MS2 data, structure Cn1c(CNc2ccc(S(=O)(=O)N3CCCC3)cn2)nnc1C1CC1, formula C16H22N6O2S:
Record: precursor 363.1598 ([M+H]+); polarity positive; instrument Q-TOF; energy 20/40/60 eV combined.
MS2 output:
DOMINANT (>30%): 124.087 136.087 363.161 | INTERMEDIATE (5-30%): 68.050 82.066 151.098 228.125 240.081 244.120 | MINOR (<5%): 70.066 95.061 135.079
